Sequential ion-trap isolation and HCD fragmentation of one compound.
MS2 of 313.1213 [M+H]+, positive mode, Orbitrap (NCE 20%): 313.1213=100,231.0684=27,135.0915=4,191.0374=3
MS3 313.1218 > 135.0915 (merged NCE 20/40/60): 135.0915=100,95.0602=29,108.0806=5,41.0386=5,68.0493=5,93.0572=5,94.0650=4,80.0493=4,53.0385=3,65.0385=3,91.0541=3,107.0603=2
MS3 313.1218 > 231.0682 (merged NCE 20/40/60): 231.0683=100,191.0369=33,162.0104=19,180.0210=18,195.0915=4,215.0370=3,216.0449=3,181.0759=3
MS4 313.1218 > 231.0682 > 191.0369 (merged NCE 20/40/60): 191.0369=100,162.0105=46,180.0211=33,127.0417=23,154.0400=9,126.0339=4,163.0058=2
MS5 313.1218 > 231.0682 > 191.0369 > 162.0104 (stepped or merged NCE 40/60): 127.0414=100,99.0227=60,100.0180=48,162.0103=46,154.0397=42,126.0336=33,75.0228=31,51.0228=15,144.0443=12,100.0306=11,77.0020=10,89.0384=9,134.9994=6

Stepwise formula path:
C17H18ClN4+ -(C9H7ClN2)-> C8H11N2+
C17H18ClN4+ -(C4H6N2)-> C13H12ClN2+ -(C3H4)-> C10H8ClN2+ -(CH3N)-> C9H5ClN+
Formula: C17H17ClN4
Smiles: Cc1cnn(CC2CN(c3ccc4cc(Cl)ccc4n3)C2)c1
